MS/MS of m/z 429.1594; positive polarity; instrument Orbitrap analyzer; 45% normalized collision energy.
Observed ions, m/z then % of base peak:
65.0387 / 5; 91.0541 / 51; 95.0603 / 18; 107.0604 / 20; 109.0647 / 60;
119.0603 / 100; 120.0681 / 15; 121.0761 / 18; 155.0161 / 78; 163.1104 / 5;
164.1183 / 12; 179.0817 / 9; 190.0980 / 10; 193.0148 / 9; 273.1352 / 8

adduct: [M+H]+
neutral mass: 428.1518
precursor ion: C21H25N4O4S+
fragments: 155.0161 C7H7O2S+, 119.0603 C7H7N2+, 109.0647 C7H9O+
formula: C21H24N4O4S
rdbe: 12
groups: amide; lactam; aniline nitrogen; sulfonamide; benzene ring; pyridine; piperazine
smiles: c1ccc(N2CCN(C(=O)C3CCC(=O)N3S(=O)(=O)c3ccc(C)cc3)CC2)nc1
name: 1-(4-METHYLBENZENESULFONYL)-5-[4-(PYRIDIN-2-YL)PIPERAZINE-1-CARBONYL]PYRROLIDIN-2-ONE
